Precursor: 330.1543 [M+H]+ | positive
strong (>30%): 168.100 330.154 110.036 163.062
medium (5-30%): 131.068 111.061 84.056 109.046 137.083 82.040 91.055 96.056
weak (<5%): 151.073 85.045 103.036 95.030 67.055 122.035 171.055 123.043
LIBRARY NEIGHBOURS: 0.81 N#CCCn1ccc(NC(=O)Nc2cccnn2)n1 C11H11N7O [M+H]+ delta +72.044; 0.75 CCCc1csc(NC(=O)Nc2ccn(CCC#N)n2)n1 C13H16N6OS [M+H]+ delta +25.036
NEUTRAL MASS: 329.1463
FORMULA: C14H18F3N5O
FRAGMENTS: 168.100 C7H13F3N+; 163.062 C7H7N4O+; 110.036 C4H4N3O+
NAME: 3-[1-(2-cyanoethyl)-1H-pyrazol-3-yl]-1-(1-cyclopentyl-2,2,2-trifluoroethyl)urea
SMILES: N#CCCn1ccc(NC(=O)NC(C2CCCC2)C(F)(F)F)n1
INSTRUMENT: Bruker timsTOF Pro 2
COLLISION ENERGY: stepped 20/40/60 eV
CCS: 178.8
